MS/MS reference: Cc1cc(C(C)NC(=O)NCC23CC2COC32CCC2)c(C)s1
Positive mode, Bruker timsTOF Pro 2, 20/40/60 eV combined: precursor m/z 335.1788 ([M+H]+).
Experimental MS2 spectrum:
Major	139.0582 [C8H11S+]
Moderate	335.1794 [C18H27N2O2S+], 197.1290 [C10H17N2O2+], 141.0549, 124.0345 [C7H8S+], 119.0862 [C9H11+], 111.0268 [C6H7S+], 105.0704 [C8H9+], 91.0547 [C7H7+]
Minor	136.1125 [C9H14N+], 125.0964 [C8H13O+], 97.0110 [C5H5S+]
